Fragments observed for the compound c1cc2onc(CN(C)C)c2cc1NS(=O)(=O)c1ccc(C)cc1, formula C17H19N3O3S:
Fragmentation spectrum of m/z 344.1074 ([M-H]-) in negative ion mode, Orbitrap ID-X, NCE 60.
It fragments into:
strong (>30%): 155.0174 [C7H7O2S-]
medium (5-30%): 63.9622 [O2S-] 91.0552 [C7H7-]
weak (<5%): 107.0502
